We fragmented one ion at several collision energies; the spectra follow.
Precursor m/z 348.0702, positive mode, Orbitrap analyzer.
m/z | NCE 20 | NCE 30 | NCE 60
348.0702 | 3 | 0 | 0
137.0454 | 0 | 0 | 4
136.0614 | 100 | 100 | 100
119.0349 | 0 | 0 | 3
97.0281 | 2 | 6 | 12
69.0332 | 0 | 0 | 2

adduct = [M+H]+
fragments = 136.0614 C5H6N5+; 97.0281 C5H5O2+
formula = C10H14N5O7P
class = Purine nucleotides / Purine ribonucleotides
np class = Carbohydrates; Nucleosides
smiles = Nc1ncnc2c1ncn2C1OC(COP(=O)(O)O)C(O)C1O
name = 5'-adenylic acid
